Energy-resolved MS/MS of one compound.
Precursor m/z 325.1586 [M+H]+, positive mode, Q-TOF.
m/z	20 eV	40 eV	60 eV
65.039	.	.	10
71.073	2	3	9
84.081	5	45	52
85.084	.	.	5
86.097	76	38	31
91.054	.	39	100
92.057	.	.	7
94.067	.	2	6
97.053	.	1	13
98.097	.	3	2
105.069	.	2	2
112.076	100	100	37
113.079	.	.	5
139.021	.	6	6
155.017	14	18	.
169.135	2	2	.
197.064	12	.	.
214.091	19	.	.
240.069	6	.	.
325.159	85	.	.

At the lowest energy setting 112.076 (C6H10NO+) is the base peak; at the highest, 91.054 (C7H7+) is.
FRAGMENTS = 214.091 C10H16NO2S+, 197.064 C10H13O2S+, 155.017 C7H7O2S+, 112.076 C6H10NO+, 97.053 C5H7NO+, 91.054 C7H7+, 86.097 C5H12N+, 84.081 C5H10N+
FORMULA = C16H24N2O3S
SMILES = c1cc(S(=O)(=O)CC(C)NC(=O)N(C)CC(=C)C)ccc1C
